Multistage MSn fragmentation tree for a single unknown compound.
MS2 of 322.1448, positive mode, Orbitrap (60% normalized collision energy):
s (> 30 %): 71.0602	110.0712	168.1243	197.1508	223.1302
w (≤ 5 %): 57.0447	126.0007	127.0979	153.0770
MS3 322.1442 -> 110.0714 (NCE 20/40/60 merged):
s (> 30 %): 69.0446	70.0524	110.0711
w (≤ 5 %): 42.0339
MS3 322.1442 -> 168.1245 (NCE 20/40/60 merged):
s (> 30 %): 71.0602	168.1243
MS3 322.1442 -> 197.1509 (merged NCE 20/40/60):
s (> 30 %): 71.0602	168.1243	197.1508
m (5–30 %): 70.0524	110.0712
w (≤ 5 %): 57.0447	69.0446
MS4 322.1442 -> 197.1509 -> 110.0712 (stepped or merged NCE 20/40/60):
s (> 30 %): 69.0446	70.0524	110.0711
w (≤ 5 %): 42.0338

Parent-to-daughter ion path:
C13H20N7OS+ -(C6H6N2OS)-> C7H14N5+
C13H20N7OS+ -(C5H3NOS)-> C8H17N6+
1. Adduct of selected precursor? [M+H]+
2. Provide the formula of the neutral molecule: C13H19N7OS
3. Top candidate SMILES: CN(C)c1nc(CNC(=O)Nc2cccs2)nc(N(C)C)n1
